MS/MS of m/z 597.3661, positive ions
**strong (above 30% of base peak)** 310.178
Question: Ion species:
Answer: [2M+Na]+
Question: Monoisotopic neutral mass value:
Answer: 287.1885
Question: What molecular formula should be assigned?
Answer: C18H25NO2
Question: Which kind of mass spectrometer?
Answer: Bruker timsTOF Pro 2
Question: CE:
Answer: stepped 20/40/60 eV
Question: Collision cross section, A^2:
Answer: 260.7
